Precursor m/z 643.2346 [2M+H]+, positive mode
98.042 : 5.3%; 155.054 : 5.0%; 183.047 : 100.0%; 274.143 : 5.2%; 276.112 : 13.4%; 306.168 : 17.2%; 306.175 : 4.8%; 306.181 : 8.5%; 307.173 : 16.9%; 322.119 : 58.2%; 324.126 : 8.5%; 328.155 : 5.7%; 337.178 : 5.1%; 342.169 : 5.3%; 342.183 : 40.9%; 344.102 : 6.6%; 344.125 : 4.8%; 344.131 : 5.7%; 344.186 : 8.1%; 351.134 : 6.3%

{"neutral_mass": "321.1125", "formula": "C15H16FN3O4", "instrument": "Bruker timsTOF Pro 2", "collision_energy": "stepped 20/40/60 eV", "ccs": "235.4"}
